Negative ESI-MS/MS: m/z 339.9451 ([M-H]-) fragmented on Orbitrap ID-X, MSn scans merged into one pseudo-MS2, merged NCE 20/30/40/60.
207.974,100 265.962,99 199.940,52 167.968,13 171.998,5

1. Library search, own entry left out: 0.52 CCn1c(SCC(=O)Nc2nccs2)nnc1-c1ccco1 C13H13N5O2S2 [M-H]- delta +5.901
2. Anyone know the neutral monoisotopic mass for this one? 340.9518
3. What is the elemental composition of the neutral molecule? C12H8ClN3OS3
4. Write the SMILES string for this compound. O=C(CSc1nc2cc(Cl)ccc2s1)Nc1nccs1
